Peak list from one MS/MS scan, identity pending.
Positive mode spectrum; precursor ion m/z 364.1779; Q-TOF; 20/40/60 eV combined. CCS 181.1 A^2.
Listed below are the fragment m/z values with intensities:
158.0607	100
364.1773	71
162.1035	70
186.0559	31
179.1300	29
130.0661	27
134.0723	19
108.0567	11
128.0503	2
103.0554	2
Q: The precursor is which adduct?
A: [M+H]+
Q: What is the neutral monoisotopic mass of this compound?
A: 363.1695
Q: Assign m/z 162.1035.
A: C9H12N3+
Q: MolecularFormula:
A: C20H21N5O2
Q: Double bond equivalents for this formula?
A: 13
Q: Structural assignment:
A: O=C(Cc1cc2ccccc2[nH]c1=O)NC1CCCN(c2ncccn2)C1
